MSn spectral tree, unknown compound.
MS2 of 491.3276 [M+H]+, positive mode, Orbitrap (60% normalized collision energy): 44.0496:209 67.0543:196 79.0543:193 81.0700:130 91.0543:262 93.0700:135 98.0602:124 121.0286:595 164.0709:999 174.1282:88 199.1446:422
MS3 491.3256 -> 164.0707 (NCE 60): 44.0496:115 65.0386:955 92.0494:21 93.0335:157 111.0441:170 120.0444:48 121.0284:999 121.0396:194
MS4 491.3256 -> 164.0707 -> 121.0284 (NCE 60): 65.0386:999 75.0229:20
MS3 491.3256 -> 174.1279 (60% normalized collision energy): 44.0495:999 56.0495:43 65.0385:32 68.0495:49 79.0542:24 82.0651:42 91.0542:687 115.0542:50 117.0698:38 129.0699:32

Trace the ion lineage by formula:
C31H43N2O3+ -(C22H33NO)-> C9H10NO2+ -(C2H5N)-> C7H5O2+
C31H43N2O3+ -(C19H27NO3)-> C12H16N+
What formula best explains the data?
C31H42N2O3
Name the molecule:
Edasalonexent
Candidate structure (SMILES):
CCC=CCC=CCC=CCC=CCC=CCC=CCCC(=O)NCCNC(=O)c1ccccc1O
